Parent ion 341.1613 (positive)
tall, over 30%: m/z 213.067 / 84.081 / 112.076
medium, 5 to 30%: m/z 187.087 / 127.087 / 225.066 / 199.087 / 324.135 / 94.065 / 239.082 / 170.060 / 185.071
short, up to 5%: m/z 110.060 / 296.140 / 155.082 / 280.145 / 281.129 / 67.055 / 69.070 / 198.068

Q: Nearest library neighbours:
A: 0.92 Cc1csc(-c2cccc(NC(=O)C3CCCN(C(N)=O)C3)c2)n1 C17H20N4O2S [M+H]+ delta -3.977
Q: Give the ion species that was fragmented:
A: [M+H]+
Q: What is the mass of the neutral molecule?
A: 340.1535
Q: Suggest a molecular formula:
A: C18H20N4O3
Q: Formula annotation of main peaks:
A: 324.135 C18H18N3O3+; 225.066 C13H9N2O2+; 213.067 C12H9N2O2+; 199.087 C12H11N2O+; 187.087 C11H11N2O+; 127.087 C6H11N2O+; 112.076 C6H10NO+; 84.081 C5H10N+
Q: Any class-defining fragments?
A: 84.081 = tetrahydropyridinium (piperidine type)
Q: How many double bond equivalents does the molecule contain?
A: 11
Q: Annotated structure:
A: NC(=O)N1CCCC(C(=O)Nc2cccc(Oc3ccncc3)c2)C1
Q: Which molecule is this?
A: N3-[3-(pyridin-4-yloxy)phenyl]piperidine-1,3-dicarboxamide
Q: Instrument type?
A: Bruker timsTOF Pro 2
Q: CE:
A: 40 eV
Q: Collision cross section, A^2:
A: 187.9
